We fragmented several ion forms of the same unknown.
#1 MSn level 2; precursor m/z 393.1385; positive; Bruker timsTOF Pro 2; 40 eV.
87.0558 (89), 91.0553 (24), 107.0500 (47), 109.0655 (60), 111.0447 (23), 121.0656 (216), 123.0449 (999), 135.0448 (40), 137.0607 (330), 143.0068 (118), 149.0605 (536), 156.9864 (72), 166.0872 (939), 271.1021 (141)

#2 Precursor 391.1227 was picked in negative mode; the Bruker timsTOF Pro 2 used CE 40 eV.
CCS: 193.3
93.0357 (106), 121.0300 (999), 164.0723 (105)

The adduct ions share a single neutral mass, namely 392.1312 from 393.1385 as [M+H]+; 392.1300 from 391.1227 as [M-H]-.
1. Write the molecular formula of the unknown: C20H22ClFN2O3
2. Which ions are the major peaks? from the [M+H]+ precursor, 271.1021 C13H17ClFN2O+; 87.0558 C3H7N2O+
3. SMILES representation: CC(C)(CNC(=O)N1CCOc2cc(O)ccc2C1)c1ccc(F)cc1Cl
